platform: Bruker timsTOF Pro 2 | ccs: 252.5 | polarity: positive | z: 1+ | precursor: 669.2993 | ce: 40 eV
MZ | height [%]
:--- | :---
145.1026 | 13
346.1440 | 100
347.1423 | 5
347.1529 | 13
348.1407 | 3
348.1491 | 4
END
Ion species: [2M+Na]+. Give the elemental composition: C17H25NO3S. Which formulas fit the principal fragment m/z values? 145.1026 C11H13+. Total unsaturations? 6. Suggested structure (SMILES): Cc1ccccc1C(NS(=O)(=O)CC1CCOCC1)C1CC1. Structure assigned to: N-[cyclopropyl(2-methylphenyl)methyl]-1-(oxan-4-yl)methanesulfonamide.
